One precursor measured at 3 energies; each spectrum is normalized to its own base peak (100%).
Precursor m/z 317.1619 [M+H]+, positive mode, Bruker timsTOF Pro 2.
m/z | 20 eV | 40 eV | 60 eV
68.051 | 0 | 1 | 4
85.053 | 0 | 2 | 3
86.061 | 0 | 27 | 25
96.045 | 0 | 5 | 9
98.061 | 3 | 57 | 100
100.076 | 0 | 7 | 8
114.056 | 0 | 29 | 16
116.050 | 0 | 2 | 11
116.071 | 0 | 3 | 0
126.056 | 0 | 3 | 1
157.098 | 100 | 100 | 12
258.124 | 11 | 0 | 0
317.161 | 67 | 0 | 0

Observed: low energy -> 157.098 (C7H13N2O2+) base peak; high energy -> 98.061 (C5H8NO+) base peak.
Question: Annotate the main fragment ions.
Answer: 258.124 C14H16N3O2+; 157.098 C7H13N2O2+; 116.050 C8H6N+; 114.056 C5H8NO2+; 98.061 C5H8NO+; 86.061 C4H8NO+
Question: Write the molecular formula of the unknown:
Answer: C16H20N4O3
Question: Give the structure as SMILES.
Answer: c1(CNC(=O)CN2CCOC(C(=O)NC)C2)cccc(C#N)c1
